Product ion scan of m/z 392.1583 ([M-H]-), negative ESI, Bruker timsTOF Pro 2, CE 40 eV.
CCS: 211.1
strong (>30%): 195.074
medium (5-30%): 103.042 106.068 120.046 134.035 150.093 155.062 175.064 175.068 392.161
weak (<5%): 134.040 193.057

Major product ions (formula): 195.074 C10H9F2N2-, 175.068 C10H8FN2-, 175.064 C10H9NO2-, 150.093 C9H12NO-, 103.042 C7H5N-
Label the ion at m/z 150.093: C9H12NO-
Best-fit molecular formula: C20H22F3N3O2
Number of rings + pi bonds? 10
2D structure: n1c(C)nc(C(F)(F)F)c2c1CCC(C(=O)Nc1cccc(COCC)c1)C2
